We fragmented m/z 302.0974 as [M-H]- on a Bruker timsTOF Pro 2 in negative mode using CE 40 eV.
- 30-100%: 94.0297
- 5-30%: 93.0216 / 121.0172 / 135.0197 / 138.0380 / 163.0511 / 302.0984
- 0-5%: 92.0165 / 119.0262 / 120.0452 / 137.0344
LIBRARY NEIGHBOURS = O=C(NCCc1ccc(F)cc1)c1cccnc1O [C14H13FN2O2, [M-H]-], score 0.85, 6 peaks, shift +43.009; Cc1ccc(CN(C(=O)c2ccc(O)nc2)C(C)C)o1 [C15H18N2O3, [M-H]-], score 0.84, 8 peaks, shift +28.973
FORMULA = C15H17N3O2S
PRECURSOR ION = C15H16N3O2S-
FRAGMENTS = 163.0511 C8H7N2O2-; 94.0297 C5H4NO-; 93.0216 C5H3NO-
SMILES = CC(NC(=O)c1ccc(O)nc1)c1nc2c(s1)CCCC2
